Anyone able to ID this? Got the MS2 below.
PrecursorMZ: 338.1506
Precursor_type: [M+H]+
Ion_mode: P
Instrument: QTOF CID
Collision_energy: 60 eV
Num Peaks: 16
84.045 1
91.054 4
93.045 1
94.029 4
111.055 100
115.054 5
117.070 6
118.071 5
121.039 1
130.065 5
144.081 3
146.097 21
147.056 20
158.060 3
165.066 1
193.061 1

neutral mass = 337.1426
precursor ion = C19H20N3O3+
fragments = 147.056 C8H7N2O+, 146.097 C10H12N+, 117.070 C9H9+, 115.054 C9H7+, 111.055 C5H7N2O+
diagnostic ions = 91.054 = benzyl/tropylium
formula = C19H19N3O3
rdbe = 12
groups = amide; lactam; phenol; benzene ring; pyridine
smiles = O=C(Nc1cnccc1O)C1CC(=O)N(c2ccc3c(c2)CCC3)C1
name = 1-(2,3-dihydro-1H-inden-5-yl)-N-(4-hydroxypyridin-3-yl)-5-oxopyrrolidine-3-carboxamide
